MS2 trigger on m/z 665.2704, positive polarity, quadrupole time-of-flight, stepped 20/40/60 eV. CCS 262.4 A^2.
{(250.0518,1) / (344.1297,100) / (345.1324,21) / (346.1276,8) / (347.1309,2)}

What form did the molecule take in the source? [2M+Na]+
From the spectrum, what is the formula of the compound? C17H23NO3S
SMILES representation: Cc1ccc(S(=O)(=O)CCC(=O)NC(C2CC2)C2CC2)cc1
Compound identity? N-(dicyclopropylmethyl)-3-(4-methylbenzenesulfonyl)propanamide
